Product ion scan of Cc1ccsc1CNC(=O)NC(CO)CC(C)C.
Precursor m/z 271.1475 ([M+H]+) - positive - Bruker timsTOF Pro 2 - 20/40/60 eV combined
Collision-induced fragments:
67.0549 6 "C5H7+" | 77.0387 10 | 78.0457 6 | 83.0858 8 "C6H11+" | 85.0115 2 "C4H5S+"
111.0268 100 "C6H7S+" | 118.1233 65 "C6H16NO+"
